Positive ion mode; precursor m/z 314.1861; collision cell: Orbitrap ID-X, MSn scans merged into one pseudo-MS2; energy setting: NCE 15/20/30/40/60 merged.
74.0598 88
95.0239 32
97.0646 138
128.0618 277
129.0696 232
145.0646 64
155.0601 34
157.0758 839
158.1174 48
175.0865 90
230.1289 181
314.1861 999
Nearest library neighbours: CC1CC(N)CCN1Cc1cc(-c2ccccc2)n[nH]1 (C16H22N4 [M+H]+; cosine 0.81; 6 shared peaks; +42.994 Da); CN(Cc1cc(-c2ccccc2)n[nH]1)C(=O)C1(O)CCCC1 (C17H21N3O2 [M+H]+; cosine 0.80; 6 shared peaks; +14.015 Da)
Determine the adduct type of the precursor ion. [M+H]+
Neutral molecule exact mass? 313.1790
Formulas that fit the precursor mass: C8H21F2N9O2 (+0.6 ppm), C18H23N3O2 (-0.6 ppm), C11H23N9S (-2.8 ppm), C13H23F4N3O (+3.5 ppm); 13 CHNOPSFCl formulas within 5 ppm
Neutral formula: C18H23N3O2
Functional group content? tertiary amine, benzene ring, morpholine, pyrazole
What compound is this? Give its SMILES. c1ccc(-c2cc(CN3CCOC4(CCCOC4)C3)[nH]n2)cc1
